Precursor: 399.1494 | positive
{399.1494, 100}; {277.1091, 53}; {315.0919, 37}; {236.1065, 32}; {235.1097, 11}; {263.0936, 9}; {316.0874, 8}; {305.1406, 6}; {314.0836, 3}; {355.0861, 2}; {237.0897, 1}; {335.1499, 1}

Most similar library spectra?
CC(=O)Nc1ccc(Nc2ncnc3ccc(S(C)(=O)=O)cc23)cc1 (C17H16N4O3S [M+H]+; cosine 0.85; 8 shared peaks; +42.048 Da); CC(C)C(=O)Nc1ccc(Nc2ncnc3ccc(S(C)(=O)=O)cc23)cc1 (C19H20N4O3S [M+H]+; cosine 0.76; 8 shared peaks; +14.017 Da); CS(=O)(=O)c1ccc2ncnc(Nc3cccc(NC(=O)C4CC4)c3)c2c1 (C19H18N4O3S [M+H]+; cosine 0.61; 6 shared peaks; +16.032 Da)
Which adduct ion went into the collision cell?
[M+H]+
What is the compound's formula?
C20H22N4O3S
Top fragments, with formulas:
315.0919 C15H15N4O2S+; 305.1406 C18H17N4O+; 277.1091 C16H13N4O+; 263.0936 C15H11N4O+
Which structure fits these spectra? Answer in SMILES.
CC(C)CC(=O)Nc1ccc(Nc2ncnc3ccc(S(C)(=O)=O)cc23)cc1
Instrument:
Bruker timsTOF Pro 2
Collision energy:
40 eV
Collision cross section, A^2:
213.3
